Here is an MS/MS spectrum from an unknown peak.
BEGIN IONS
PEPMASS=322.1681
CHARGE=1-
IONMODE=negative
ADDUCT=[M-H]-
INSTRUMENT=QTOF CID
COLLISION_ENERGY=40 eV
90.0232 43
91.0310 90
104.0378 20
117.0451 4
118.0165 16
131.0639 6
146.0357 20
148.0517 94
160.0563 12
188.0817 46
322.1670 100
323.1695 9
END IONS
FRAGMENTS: 188.0817 C10H10N3O-; 148.0517 C7H6N3O-; 146.0357 C7H4N3O-; 117.0451 C7H5N2-; 104.0378 C6H4N2-; 91.0310 C5H3N2-; 90.0232 C5H2N2-
FORMULA: C18H21N5O
RDBE: 11
GROUPS: amide; tertiary amine; nitrile; pyridine; pyrrolidine
SMILES: CN(CC1CCN(C)C1c1cccnc1)C(=O)c1cc(C#N)c[nH]1
